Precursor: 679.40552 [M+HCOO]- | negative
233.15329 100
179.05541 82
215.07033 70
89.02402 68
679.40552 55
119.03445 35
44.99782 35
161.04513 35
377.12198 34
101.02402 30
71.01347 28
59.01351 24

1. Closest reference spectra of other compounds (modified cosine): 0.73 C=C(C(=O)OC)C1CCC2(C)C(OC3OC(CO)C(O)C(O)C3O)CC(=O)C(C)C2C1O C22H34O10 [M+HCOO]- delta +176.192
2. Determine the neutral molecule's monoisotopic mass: 634.4081
3. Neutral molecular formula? C36H58O9
4. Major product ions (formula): 233.15329 C15H21O2-, 179.05541 C6H11O6-, 161.04513 C6H9O5-, 119.03445 C4H7O4-, 101.02402 C4H5O3-, 89.02402 C3H5O3-, 71.01347 C3H3O2-, 44.99782 CHO2-
5. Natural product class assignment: Terpenoids / Triterpenoids / Cucurbitane triterpenoids
6. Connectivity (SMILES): CC(CC=CC(C)(C)O)C1CCC2(C)C3C(OC4OC(CO)C(O)C(O)C4O)C=C4C(CCC(O)C4(C)C)C3(C=O)CCC12C
7. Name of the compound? Momordicoside L
8. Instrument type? Orbitrap ID-X
9. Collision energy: 20% (normalized)
